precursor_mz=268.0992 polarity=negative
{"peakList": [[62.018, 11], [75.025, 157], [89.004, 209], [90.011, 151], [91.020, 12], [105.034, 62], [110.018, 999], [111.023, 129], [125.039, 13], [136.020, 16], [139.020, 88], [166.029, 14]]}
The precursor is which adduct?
[M-H]-
What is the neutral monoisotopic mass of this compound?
269.1063
MolecularFormula:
C13H16FNO4
Precursor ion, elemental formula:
C13H15FNO4-
Top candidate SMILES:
COc1ccc(C(=O)NC(C(=O)O)C(C)C)cc1F
Instrument:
Bruker timsTOF Pro 2
CE:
60 eV
Collision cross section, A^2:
166.0
